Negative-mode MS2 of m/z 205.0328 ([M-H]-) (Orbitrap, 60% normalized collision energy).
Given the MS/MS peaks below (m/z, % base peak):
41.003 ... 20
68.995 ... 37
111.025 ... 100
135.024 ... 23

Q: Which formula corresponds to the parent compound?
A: C11H10O2S
Q: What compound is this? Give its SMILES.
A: Cc1ccc2scc(CC(=O)O)c2c1
